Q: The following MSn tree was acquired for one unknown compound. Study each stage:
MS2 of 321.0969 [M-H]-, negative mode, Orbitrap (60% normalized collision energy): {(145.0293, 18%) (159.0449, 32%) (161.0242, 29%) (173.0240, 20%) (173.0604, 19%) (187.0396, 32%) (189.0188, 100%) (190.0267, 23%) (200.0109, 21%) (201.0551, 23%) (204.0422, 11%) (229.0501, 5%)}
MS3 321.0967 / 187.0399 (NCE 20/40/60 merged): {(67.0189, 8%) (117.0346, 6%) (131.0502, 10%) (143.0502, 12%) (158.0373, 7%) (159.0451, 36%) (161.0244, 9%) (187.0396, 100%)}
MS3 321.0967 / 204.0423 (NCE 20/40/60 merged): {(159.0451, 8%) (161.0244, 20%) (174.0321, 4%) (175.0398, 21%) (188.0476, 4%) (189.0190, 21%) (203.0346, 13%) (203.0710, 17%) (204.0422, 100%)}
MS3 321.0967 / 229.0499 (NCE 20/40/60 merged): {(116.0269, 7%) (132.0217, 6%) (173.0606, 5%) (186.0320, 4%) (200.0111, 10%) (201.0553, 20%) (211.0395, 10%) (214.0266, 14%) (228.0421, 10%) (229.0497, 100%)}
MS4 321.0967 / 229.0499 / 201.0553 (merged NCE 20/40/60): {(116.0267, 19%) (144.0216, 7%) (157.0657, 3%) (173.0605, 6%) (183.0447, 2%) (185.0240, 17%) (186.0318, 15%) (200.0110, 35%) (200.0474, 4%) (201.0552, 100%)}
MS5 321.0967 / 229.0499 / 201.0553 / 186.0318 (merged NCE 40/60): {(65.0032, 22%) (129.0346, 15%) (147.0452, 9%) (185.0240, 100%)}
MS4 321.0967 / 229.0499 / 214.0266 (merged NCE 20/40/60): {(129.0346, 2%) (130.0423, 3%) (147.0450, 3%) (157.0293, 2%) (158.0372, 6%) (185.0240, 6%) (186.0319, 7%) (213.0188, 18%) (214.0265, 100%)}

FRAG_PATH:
C16H17O7-, minus C5H10O4 gives C11H7O3-
C16H17O7-, minus C5H9O3 gives C11H8O4-
C16H17O7-, minus C3H8O3 gives C13H9O4-, minus CO gives C12H9O3-, minus CH3 gives C11H6O3-
C16H17O7-, minus C3H8O3 gives C13H9O4-, minus CH3 gives C12H6O4-
FORMULA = C16H18O7
SMILES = OC12CC(CCO)OC(C)C1(O)C(=O)c1c(O)cccc1C2=O
REPORTED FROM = Streptomyces hebeiensis
